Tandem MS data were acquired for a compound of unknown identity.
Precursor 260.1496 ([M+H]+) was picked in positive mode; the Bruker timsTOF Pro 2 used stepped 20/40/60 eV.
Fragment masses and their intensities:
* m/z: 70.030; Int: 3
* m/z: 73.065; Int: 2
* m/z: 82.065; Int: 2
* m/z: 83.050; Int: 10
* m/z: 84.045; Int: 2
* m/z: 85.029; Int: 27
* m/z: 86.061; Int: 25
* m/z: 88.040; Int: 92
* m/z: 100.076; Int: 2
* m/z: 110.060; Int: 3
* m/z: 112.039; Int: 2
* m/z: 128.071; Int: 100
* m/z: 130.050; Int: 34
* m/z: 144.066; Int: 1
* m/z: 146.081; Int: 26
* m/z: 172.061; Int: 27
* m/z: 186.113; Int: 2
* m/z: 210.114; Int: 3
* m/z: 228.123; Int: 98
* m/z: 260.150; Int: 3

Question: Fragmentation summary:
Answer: 228.123 C11H18NO4+, 130.050 C5H8NO3+, 128.071 C6H10NO2+, 88.040 C3H6NO2+, 85.029 C4H5O2+
Question: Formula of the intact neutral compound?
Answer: C12H21NO5
Question: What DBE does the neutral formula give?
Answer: 3
Question: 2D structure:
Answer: COC(C)(C)CC(=O)N1CCOC(CC(=O)O)C1
